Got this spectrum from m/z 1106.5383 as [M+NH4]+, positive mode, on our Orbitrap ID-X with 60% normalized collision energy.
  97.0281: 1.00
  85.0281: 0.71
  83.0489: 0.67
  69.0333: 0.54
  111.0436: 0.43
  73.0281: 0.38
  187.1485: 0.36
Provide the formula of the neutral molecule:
C52H80O24
What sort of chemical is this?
Lipids and lipid-like molecules > Prenol lipids > Terpene glycosides
Which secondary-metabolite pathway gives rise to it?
Terpenoids > Triterpenoids > Oleanane triterpenoids
Q: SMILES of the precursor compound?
CC1OC(OC2C(OC(=O)C34CCC(C)(C)CC3C3=CCC5C6(C)CC(O)C(OC7OC(C(=O)O)C(O)C(O)C7O)C(C)(C(=O)O)C6CCC5(C)C3(C)CC4)OCC(O)C2O)C(O)C(O)C1OC1OCC(O)C(O)C1O
Proper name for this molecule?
3-GluA-28-Xyl(1-4)Rha(1-2)Ara Medicagenic acid (NMR)
